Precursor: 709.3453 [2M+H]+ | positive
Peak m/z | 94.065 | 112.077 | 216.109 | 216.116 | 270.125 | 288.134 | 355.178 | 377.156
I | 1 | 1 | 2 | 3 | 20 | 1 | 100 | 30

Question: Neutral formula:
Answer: C19H22N4O3
Question: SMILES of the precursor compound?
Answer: CC1(c2nc(-c3cccc(CN4CCCC4=O)c3)no2)CCC(=O)NC1
Question: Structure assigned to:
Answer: 5-methyl-5-(3-{3-[(2-oxopyrrolidin-1-yl)methyl]phenyl}-1,2,4-oxadiazol-5-yl)piperidin-2-one
Question: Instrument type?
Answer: Bruker timsTOF Pro 2
Question: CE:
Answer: stepped 20/40/60 eV
Question: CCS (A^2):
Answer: 248.8
